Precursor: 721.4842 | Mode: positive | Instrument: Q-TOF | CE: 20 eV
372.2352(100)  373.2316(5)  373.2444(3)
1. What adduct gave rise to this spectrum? [2M+Na]+
2. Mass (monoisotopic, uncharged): 349.2478
3. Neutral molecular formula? C18H31N5O2
4. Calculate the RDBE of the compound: 6
